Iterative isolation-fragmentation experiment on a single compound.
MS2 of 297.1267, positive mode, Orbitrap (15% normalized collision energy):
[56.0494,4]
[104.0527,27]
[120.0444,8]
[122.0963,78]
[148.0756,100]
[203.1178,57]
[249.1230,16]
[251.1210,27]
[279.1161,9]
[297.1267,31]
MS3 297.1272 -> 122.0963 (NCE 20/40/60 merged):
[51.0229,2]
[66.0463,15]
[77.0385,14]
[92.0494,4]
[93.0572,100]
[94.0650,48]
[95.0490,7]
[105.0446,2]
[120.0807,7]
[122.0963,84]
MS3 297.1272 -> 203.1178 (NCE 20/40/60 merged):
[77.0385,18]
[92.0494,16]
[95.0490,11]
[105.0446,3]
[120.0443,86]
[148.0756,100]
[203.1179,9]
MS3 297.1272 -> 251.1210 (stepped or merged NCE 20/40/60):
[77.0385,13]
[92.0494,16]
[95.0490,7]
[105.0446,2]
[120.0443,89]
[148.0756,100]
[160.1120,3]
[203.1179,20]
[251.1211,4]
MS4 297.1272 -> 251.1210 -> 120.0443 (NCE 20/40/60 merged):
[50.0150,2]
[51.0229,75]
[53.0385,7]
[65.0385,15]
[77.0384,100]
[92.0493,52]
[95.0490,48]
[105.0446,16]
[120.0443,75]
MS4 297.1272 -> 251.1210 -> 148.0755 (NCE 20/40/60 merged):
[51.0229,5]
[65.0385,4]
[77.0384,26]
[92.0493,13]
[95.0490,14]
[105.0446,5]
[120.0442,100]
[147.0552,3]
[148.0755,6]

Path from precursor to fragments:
C14H21N2O3S+ -(C6H9NO3S)-> C8H12N+
C14H21N2O3S+ -(C2H6O2S)-> C12H15N2O+
C14H21N2O3S+ -(CH2O2)-> C13H19N2OS+ -(C6H13NS)-> C7H6NO+
C14H21N2O3S+ -(CH2O2)-> C13H19N2OS+ -(C4H9NS)-> C9H10NO+
adduct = [M+H]+
formula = C14H20N2O3S
smiles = CCN(C(=O)NC(CCSC)C(=O)O)c1ccccc1
